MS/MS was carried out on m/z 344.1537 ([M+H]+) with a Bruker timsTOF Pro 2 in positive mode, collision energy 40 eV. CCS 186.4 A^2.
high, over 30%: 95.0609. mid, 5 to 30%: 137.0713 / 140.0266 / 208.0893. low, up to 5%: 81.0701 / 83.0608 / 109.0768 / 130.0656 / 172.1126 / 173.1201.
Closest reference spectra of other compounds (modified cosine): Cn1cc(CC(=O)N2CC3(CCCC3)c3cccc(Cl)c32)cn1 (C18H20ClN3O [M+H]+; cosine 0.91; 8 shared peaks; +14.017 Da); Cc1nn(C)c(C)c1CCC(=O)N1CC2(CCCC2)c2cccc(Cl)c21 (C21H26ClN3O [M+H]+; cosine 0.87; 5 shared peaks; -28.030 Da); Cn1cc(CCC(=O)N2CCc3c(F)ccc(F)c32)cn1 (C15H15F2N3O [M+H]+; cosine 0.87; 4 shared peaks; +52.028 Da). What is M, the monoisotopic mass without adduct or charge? 343.1451. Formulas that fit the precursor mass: C11H20F3N5O4 (-0.9 ppm), C19H22ClN3O (+3.7 ppm), C12H16F3N9 (-4.8 ppm), C11H26ClN5O3S (+5.6 ppm), C12H19ClFN9 (+8.2 ppm); 47 CHNOPSFCl formulas within 10 ppm. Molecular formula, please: C19H22ClN3O. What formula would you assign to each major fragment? 208.0893 C12H15ClN+; 140.0266 C7H7ClN+; 95.0609 C5H7N2+. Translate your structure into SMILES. Cn1cc(CCC(=O)N2CC3(CCCC3)c3cccc(Cl)c32)cn1.
